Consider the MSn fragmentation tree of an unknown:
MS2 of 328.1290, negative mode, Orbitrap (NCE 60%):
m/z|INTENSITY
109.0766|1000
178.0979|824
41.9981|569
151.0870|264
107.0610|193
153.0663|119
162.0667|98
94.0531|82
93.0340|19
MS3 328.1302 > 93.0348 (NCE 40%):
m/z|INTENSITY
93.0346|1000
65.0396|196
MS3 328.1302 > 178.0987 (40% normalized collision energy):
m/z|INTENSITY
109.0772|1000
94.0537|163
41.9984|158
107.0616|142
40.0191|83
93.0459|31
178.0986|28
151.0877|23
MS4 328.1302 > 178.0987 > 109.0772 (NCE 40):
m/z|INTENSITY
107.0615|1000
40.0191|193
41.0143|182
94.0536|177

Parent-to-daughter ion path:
C17H18N3O4- -(C11H13N3O3)-> C6H5O-
C17H18N3O4- -(C8H6O3)-> C9H12N3O- -(C3H3NO)-> C6H9N2-
- By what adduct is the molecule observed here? [M-H]-
- What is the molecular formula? C17H19N3O4
- Write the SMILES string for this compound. n1c(C)c(C(=O)N2CCOc3ccccc3C2C(=O)O)c(C)n1C
